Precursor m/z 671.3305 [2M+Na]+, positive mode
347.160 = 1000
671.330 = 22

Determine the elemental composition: C17H20N6O
Ion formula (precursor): C34H40N12NaO2+
MS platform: Bruker timsTOF Pro 2
CE: 20 eV
Collision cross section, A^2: 275.4
